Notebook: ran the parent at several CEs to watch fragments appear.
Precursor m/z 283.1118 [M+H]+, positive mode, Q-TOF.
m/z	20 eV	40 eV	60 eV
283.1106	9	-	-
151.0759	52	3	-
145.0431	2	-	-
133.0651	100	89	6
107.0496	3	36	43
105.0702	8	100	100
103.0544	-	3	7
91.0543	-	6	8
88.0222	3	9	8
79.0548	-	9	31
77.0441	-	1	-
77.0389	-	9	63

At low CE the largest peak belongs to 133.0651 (C9H9O+); by high CE, 105.0702 (C8H9+) is largest.
Suggest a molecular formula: C13H18N2O3S
Best-matching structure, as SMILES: O=C(NCc1ccccc1OCCO)C1CSCN1
Can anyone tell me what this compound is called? (4S)-N-{[2-(2-hydroxyethoxy)phenyl]methyl}-1,3-thiazolidine-4-carboxamide
